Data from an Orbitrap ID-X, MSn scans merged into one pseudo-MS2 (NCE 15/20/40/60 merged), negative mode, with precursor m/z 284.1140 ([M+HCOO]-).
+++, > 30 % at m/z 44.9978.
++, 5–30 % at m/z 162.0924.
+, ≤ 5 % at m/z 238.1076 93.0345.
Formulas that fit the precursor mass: C12H17NO4 (+0.2 ppm), C10H19F2NOS (+1.1 ppm), C6H18N5O3P (+4.5 ppm); 5 CHNOPSFCl formulas within 5 ppm
Formula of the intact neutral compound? C12H17NO4
MS2 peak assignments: 238.1076 C12H16NO4-; 162.0924 C10H12NO-
Ring/double-bond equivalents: 5
State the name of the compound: Campyrone C
Identify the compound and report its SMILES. COc1cc(C(NC(C)=O)C(C)C)oc(=O)c1
Where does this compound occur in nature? Aspergillus niger
